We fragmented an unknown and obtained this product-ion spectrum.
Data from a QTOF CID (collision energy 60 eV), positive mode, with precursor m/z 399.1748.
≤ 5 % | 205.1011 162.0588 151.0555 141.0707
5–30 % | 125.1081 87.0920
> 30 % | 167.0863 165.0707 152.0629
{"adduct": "[M+H]+", "formula": "C22H26N2O3S", "smiles": "O=C(C(c1ccccc1)c1ccccc1)N1CCN(C2CCS(=O)(=O)C2)CC1"}
